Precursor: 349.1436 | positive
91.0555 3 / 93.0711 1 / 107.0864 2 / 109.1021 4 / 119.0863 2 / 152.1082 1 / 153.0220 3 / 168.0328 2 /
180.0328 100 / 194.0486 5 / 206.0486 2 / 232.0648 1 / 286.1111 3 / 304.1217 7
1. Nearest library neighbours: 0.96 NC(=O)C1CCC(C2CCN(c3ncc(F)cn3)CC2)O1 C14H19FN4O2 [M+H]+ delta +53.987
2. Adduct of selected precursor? [M+H]+
3. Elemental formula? C17H21ClN4O2
4. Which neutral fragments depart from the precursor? CH3NO (formamide (or NH3 + CO)) to 304.1217
5. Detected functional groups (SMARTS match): amide, nitrile, pyridine, piperidine, aryl chloride
6. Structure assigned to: (2R,5S)-5-[1-(5-chloro-3-cyano-4-methylpyridin-2-yl)piperidin-4-yl]oxolane-2-carboxamide
7. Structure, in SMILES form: Cc1c(Cl)cnc(N2CCC(C3CCC(C(N)=O)O3)CC2)c1C#N
8. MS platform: Bruker timsTOF Pro 2
9. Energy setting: 40 eV
10. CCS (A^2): 173.8
